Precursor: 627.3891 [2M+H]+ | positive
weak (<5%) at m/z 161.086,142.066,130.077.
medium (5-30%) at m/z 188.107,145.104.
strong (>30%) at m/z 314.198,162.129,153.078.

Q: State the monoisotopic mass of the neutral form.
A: 313.1903
Q: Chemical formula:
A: C17H23N5O
Q: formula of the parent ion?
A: C34H47N10O2+
Q: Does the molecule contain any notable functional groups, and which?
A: urea; benzene ring
Q: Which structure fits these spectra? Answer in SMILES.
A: CCc1ccc2c(c1)CCN(C(=O)NCc1cn(CC)nn1)C2
Q: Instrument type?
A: Bruker timsTOF Pro 2
Q: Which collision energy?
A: 20/40/60 eV combined
Q: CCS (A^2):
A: 248.2
